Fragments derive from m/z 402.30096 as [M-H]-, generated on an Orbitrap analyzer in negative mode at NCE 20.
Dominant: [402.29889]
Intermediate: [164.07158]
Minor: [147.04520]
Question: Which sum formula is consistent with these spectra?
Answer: C25H41NO3
Question: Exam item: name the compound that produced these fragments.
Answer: 2-(14-methylpentadecanoylamino)-3-phenylpropanoic acid
Question: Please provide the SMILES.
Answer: CC(C)CCCCCCCCCCCCC(=O)NC(Cc1ccccc1)C(=O)O
